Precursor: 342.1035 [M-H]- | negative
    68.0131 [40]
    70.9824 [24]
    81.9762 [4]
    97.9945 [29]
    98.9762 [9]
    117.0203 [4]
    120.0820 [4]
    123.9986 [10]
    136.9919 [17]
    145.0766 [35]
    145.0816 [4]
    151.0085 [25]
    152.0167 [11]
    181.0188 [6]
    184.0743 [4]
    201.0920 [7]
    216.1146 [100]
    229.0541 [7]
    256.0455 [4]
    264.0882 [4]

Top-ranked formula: C16H17N5O2S
What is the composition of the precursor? C16H16N5O2S-
Product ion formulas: 145.0766 C9H9N2-, 97.9945 C3H2N2S-, 68.0131 C3H2NO-
What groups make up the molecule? amide, benzene ring
Name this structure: N-(2-ethylphenyl)-2-{methyl[5-(1,2-oxazol-3-yl)-1,3,4-thiadiazol-2-yl]amino}acetamide
Best-matching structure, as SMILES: c1ccc(CC)c(NC(=O)CN(C)c2nnc(-c3ccon3)s2)c1
Instrument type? Bruker timsTOF Pro 2
CE: 40 eV
CCS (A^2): 207.3
